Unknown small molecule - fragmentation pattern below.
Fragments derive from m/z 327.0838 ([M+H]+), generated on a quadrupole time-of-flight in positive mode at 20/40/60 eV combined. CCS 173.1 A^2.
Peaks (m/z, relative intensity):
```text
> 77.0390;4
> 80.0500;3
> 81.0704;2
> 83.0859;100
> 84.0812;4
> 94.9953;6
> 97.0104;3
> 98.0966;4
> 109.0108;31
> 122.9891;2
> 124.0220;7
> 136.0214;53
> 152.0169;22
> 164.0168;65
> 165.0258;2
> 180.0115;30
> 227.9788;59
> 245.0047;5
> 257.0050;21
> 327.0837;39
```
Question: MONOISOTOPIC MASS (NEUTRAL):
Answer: 326.0759
Question: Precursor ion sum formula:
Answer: C14H19N2O3S2+
Question: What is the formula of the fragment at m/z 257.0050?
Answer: C9H9N2O3S2+
Question: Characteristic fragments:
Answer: 77.0390 = phenyl
Question: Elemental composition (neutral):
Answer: C14H18N2O3S2
Question: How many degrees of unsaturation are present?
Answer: 7
Question: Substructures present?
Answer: sulfonamide; benzene ring; pyrrolidine; thiazole
Question: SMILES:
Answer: c12cc(S(=O)(=O)N3CCCC3(C)C)ccc1n(C)c(=O)s2
Question: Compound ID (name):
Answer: 6-[(2,2-dimethylpyrrolidin-1-yl)sulfonyl]-3-methyl-2,3-dihydro-1,3-benzothiazol-2-one
